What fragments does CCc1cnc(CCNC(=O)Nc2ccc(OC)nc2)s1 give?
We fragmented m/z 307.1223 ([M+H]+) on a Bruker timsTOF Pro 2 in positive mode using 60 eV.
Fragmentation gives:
S (>30%) | 136.027 119.025 140.054 108.032 128.053 125.030 151.051 87.026 113.030
M (5-30%) | 91.030 110.048 80.037 112.022 127.046 85.011 96.045
Ion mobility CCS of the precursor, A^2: 175.8
